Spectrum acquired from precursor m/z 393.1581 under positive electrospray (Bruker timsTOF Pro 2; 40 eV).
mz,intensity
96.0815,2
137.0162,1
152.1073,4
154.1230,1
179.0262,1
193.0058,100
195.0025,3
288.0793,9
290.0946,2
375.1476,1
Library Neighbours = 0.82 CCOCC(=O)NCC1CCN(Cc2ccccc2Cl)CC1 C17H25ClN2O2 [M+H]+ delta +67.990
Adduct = [M+H]+
Formula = C20H25ClN2O4
Precursor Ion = C20H26ClN2O4+
Fragments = 288.0793 C16H15ClNO2+, 193.0058 C10H6ClO2+, 152.1073 C9H14NO+
Smiles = Cc1c(C(=O)N2CCC(O)(CN3CCOCC3)CC2)oc2ccc(Cl)cc12
